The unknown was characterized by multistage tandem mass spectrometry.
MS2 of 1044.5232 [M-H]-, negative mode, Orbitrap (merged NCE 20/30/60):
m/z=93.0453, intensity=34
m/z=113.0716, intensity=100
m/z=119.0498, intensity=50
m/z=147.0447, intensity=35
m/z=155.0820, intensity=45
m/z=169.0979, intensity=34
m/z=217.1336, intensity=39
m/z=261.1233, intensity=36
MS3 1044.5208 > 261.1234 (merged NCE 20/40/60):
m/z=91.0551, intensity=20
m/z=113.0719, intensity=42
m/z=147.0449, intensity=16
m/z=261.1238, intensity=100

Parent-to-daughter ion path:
C50H70N13O12- -(C36H53N11O9)-> C14H17N2O3-
{"formula": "C50H71N13O12", "smiles": "CCC(C)C(NC(=O)C(Cc1ccc(O)cc1)NC(=O)C(NC(=O)C(CCCN=C(N)N)NC(=O)C(N)CC(=O)O)C(C)C)C(=O)NC(Cc1cnc[nH]1)C(=O)N1CCCC1C(=O)NC(Cc1ccccc1)C(=O)O", "name": "Angiotensin ii"}
